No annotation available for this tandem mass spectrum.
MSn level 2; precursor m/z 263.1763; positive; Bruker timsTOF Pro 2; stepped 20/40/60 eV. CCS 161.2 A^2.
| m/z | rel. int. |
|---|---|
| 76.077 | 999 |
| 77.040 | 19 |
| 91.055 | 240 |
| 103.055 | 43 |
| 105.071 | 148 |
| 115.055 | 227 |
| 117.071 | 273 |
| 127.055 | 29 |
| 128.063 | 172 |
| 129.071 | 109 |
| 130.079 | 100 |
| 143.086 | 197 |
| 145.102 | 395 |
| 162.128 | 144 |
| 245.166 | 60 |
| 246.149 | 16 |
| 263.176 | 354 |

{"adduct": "[M+H]+", "formula": "C15H22N2O2", "smiles": "CC1(CNC(=O)NCCCO)Cc2ccccc2C1", "name": "3-(3-hydroxypropyl)-1-[(2-methyl-2,3-dihydro-1H-inden-2-yl)methyl]urea"}
